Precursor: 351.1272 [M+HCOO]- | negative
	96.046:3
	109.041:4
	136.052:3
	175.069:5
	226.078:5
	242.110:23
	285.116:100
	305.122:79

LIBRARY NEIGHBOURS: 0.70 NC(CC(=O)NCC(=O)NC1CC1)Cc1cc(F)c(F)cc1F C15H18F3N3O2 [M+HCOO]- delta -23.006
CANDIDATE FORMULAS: C15H16F2N4O (-0.7 ppm), C15H24F2S2 (+0.8 ppm), C14H23FO4S (-3.6 ppm), C9H21ClF2N4O3 (+6.4 ppm), C9H18F4N4O3 (-8.2 ppm); 36 CHNOPSFCl formulas within 10 ppm
FORMULA: C15H16F2N4O
PRECURSOR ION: C16H17F2N4O3-
NEUTRAL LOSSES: CH2O2 (formic acid from the adduct) to 305.122
GROUPS: amide; tertiary amine; benzene ring; pyrrolidine; pyrazole; aryl fluoride
SMILES: C1(F)CC(C(N)=O)N(Cc2ccnn2-c2ccc(F)cc2)C1
INSTRUMENT: Bruker timsTOF Pro 2
COLLISION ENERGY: 20 eV
CCS: 173.9
